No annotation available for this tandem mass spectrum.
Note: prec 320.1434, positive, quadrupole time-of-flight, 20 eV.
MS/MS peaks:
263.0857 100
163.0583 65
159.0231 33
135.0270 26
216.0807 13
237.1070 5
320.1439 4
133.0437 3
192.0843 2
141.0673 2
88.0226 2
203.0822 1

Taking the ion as [M+H]+, the neutral mass is 320.1434 - 1.0073 = 319.1361 Da.
10 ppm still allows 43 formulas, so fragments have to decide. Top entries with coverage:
C13H22FN3O3S -1.5 ppm, 58%
C16H21N3O2S +2.1 ppm, 97%
C15H23ClFNO3 +3.4 ppm, 60%
C11H22ClN7S +4.8 ppm, 83%
C16H21N3O2S accounts for m/z 133.0437 as C4H9N2OS+, something the runner-up C11H22ClN7S cannot do.
Fragments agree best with C16H21N3O2S, which has 8 rings plus double bonds and a +2.1 ppm error.
Reading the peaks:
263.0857 C13H15N2O2S+, loss of C3H7N
237.1070 C12H17N2OS+, loss of C4H5NO
163.0583 C10H11S+, loss of C6H11N3O2
135.0270 C8H7S+, loss of C8H15N3O2
Give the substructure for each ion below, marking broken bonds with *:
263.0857 *C(=O)NC(=O)CN1CCSCC1c1ccccc1
237.1070 *NC(=O)CN1CCSCC1c1ccccc1
163.0583 *CCSCC(*)c1ccccc1
135.0270 *SCC(*)c1ccccc1
The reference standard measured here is 1-[2-(3-phenylthiomorpholin-4-yl)acetyl]-3-(prop-2-en-1-yl)urea, C16H21N3O2S, C=CCNC(=O)NC(=O)CN1CCSCC1c1ccccc1.
